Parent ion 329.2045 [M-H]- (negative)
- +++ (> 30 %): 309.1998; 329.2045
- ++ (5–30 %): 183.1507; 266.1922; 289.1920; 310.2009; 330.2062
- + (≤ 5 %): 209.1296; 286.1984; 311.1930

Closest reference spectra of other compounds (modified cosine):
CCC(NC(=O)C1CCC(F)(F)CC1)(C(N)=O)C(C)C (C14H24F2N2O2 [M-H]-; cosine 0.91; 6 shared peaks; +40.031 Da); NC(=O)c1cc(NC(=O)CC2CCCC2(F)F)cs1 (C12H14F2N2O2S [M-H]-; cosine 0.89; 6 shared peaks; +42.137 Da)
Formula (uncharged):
C17H28F2N2O2
What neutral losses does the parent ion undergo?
FH (hydrogen fluoride) to 309.1998
Candidate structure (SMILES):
NC(=O)CN(CCC1CCCCC1)C(=O)C1CCCC(F)(F)C1
Instrument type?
Bruker timsTOF Pro 2
Which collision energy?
20 eV
CCS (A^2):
181.9
